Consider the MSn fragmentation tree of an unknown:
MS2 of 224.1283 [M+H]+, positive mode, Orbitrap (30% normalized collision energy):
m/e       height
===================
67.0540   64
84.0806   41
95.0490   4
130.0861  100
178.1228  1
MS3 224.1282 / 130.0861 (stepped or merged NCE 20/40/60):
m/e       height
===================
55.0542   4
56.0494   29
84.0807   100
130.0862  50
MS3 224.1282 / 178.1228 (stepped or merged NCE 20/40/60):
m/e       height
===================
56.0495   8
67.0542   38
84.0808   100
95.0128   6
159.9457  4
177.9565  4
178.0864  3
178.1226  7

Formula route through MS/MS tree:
C12H18NO3+, minus C6H6O gives C6H12NO2+
C12H18NO3+, minus CH2O2 gives C11H16NO+
Question: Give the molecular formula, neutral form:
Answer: C12H17NO3
Question: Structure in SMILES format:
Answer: O=C(O)C1CCCCN1C(=O)C1CC=CC1
